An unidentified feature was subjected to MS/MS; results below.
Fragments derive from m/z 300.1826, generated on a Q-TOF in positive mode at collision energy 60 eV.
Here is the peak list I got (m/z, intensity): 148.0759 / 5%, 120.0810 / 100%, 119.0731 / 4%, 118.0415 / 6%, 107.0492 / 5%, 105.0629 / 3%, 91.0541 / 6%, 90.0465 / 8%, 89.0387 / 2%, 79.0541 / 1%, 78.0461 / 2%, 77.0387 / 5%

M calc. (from [M+H]+): 300.1826 - 1.0073 = 299.1753 Da
Q: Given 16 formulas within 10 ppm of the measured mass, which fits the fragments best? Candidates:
C13H22FN5O2 -1.4 ppm, 100%
C16H21N5O +2.4 ppm, 100%
C13H25N5OS -8.9 ppm, 100%
Equal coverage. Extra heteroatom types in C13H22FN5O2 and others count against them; C16H21N5O stands (+2.4 ppm, RDBE 9).
The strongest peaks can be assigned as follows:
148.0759 C9H10NO+, loss of C7H12N4
120.0810 C8H10N+, loss of C8H12N4O
118.0415 C6H4N3+, loss of C10H18N2O
107.0492 C7H7O+, loss of C9H15N5
91.0541 C7H7+, loss of C9H15N5O; benzyl/tropylium
90.0465 C7H6+, loss of C9H16N5O
77.0387 C6H5+, loss of C10H17N5O; phenyl
Fragments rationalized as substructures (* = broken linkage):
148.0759 *Cc1ccc(C(=O)NC)cc1
107.0492 *C(=O)c1ccc(*)cc1
91.0541 *Cc1ccc(*)cc1
90.0465 *Cc1ccc(*)cc1
Conclusion: N-methyl-4-{[2-(1H-1,2,4-triazol-3-yl)piperidin-1-yl]methyl}benzamide, C16H21N5O, c1(C(=O)NC)ccc(CN2CCCCC2c2nc[nH]n2)cc1.
